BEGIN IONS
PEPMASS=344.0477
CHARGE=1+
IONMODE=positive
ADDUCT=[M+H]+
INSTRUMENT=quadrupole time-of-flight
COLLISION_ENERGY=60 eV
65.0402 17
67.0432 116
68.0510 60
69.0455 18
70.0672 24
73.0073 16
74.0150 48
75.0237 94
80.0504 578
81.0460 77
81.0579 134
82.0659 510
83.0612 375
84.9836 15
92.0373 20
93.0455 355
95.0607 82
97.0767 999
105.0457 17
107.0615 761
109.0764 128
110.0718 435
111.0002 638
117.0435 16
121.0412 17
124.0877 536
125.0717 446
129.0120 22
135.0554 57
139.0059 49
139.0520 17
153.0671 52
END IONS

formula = C13H14ClN3O4S
smiles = Cc1c(C(NS(=O)(=O)c2ccccc2Cl)C(=O)O)cnn1C
name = 2-(2-chlorobenzenesulfonamido)-2-(1,5-dimethyl-1H-pyrazol-4-yl)acetic acid
